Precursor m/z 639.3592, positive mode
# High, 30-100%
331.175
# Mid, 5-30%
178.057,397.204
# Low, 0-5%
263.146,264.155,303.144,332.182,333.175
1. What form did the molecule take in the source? [2M+Na]+
2. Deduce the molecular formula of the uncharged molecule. C15H24N4O3
3. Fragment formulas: 331.175 C15H24N4NaO3+
4. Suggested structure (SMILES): CCCC(=O)N1CCC(n2cnc(C(=O)OCC)c2N)CC1
5. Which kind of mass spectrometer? Bruker timsTOF Pro 2
6. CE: 60 eV
7. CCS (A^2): 263.9
